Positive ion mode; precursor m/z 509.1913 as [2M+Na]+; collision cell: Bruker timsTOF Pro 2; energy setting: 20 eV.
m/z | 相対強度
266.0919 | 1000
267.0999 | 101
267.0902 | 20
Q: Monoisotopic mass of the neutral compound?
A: 243.1008
Q: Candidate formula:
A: C13H13N3O2
